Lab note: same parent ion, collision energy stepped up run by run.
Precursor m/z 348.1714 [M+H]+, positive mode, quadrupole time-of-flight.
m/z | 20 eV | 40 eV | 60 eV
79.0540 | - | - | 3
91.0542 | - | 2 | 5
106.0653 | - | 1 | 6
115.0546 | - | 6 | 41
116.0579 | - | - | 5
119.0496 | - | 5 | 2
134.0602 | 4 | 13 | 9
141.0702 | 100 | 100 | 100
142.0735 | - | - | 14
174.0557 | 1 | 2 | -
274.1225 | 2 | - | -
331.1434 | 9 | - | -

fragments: 141.0702 C11H9+, 134.0602 C8H8NO+
formula: C21H21N3O2
smiles: CN(Cc1cccc(C(N)=O)c1)C(=O)NCc1ccc2ccccc2c1
